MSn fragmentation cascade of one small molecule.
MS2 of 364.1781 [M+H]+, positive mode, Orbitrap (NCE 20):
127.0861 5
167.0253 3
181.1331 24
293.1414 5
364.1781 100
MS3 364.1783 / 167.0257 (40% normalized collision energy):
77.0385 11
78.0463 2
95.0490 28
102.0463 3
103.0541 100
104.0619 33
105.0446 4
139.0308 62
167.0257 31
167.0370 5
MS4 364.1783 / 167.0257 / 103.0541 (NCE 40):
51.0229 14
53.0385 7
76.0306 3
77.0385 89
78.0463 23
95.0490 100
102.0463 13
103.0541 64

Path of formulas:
C19H27ClN3O2+, minus C10H19N3O gives C9H8ClO+, minus CHClO gives C8H7+
Formula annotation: C19H26ClN3O2. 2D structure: Cc1cc(Cl)c(C(=O)NC2CCN(C3CCN(C)C3=O)CC2)cc1C. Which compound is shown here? 2-chloro-4,5-dimethyl-N-[1-(1-methyl-2-oxopyrrolidin-3-yl)piperidin-4-yl]benzamide.
